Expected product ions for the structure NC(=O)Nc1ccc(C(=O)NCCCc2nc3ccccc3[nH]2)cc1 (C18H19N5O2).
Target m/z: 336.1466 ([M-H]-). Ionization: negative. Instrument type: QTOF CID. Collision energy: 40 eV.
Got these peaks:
Mass:
92.0499; 117.0457; 135.0564; 157.0756; 174.1042; 178.0600; 293.1389
I:
20; 2; 35; 20; 100; 6; 26
CCS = 204.5
